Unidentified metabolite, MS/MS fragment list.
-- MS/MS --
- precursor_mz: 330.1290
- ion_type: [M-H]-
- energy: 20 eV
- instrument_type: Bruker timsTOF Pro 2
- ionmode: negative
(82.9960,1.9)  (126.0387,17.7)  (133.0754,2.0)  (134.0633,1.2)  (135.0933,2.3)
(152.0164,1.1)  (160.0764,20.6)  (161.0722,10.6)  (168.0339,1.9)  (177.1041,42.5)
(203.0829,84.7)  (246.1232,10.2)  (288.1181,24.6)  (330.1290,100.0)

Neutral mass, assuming [M-H]-: 330.1290 + 1.0073 = 331.1363 Da.
Formula: C17H21N3O2S, +2.5 ppm, RDBE 9 (one of 55 candidates at 10 ppm).
Interpreting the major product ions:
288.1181 C15H18N3OS-, loss of ketene (C2H2O)
203.0829 C11H11N2O2-, loss of C6H9NS
177.1041 C10H13N2O-, loss of C7H7NOS
160.0764 C10H10NO-, loss of C7H10N2OS
126.0387 C6H8NS-, loss of C11H12N2O2
Substructures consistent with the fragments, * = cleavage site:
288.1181 *Nc1cccc(C(C)NC(=O)NC(C)c2cccs2)c1
203.0829 *C(=O)NC(C)c1cccc(NC(C)=O)c1
177.1041 *NC(C)c1cccc(NC(C)=O)c1
160.0764 *C(C)c1cccc(NC(C)=O)c1
Pretty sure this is CC(=O)Nc1cccc(C(C)NC(=O)NC(C)c2cccs2)c1 - formula checks out as C17H21N3O2S.
